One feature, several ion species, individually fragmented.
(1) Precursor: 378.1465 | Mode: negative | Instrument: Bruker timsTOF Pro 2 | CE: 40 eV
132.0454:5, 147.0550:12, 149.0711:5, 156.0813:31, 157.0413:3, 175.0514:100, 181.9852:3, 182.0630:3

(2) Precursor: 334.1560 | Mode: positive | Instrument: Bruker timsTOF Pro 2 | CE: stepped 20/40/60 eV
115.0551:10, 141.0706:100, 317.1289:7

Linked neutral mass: 333.1483 from 378.1465 as [M+HCOO]-; 333.1487 from 334.1560 as [M+H]+
{"formula": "C20H19N3O2", "fragments": "from the [M+H]+ precursor, 317.1289 C20H17N2O2+; 141.0706 C11H9+", "smiles": "NC(=O)c1cccc(CNC(=O)NCc2ccc3ccccc3c2)c1"}
